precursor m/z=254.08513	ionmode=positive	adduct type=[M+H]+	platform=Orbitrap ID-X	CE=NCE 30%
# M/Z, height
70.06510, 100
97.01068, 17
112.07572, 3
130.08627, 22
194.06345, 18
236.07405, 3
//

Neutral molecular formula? C12H15NO3S
Give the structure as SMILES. O=C(O)CC1CCCN1C(=O)Cc1ccsc1
